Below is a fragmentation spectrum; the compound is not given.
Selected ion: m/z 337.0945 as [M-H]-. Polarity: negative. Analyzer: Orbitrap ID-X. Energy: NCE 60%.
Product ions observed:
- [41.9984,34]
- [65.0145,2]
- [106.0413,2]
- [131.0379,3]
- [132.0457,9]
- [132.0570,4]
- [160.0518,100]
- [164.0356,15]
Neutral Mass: 338.1015
Precursor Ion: C17H13N4O4-
Fragments: 164.0356 C8H6NO3-, 160.0518 C8H6N3O-, 132.0570 C7H6N3-, 132.0457 C8H6NO-, 41.9984 CNO-
Diagnostic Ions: 41.9984 = cyanate
Formula: C17H14N4O4
Rdbe: 13
Groups: amide; benzene ring; pyrazole; pyrimidine
Smiles: O=C(c1ccc2c(c1)OCO2)N1CCc2nc3cc[nH]n3c(=O)c2C1
